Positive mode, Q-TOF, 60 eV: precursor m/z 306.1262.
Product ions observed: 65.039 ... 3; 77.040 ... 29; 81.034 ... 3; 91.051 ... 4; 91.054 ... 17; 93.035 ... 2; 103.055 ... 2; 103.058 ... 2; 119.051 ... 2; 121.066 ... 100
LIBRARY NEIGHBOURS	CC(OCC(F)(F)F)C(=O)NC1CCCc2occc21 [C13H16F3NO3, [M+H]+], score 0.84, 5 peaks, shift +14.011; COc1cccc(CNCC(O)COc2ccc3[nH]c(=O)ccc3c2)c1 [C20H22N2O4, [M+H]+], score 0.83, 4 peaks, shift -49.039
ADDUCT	[M+H]+
FORMULA	C15H19N3O2S
FRAGMENTS	121.066 C8H9O+; 91.054 C7H7+; 77.040 C6H5+
SMILES	N(Cc1ccc(OCCC)cc1C)C(=O)c1snnc1C
